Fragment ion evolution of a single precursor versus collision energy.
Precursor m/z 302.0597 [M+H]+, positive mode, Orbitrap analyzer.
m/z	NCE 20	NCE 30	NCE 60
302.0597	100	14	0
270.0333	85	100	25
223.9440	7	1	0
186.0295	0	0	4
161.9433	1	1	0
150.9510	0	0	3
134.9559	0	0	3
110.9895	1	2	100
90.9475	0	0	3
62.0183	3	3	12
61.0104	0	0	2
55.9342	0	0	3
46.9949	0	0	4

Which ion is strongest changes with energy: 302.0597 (C14H12N3O3S+) at the low end, 110.9895 (C5H3OS+) at the high end.
Formula: C14H11N3O3S
Class: Organoheterocyclic compounds > Benzimidazoles
Smiles: c1csc(C(=O)c2ccc3nc(NC(=O)OC)[nH]c3c2)c1
Name: nocodazole
